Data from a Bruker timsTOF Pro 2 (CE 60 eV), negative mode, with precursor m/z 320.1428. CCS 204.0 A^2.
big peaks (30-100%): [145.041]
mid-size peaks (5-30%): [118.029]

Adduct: [M-H]-
Candidate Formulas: C16H23N3O2S (-3.2 ppm), C13H24ClF4NO (+5.7 ppm), C13H21F6NO (-8.3 ppm), C21H20FNO (-8.8 ppm); 36 CHNOPSFCl formulas within 10 ppm
Formula: C16H23N3O2S
Smiles: COc1ccc(C(CCO)Nc2nc(CC(C)C)ns2)cc1
Name: 3-(4-methoxyphenyl)-3-{[3-(2-methylpropyl)-1,2,4-thiadiazol-5-yl]amino}propan-1-ol
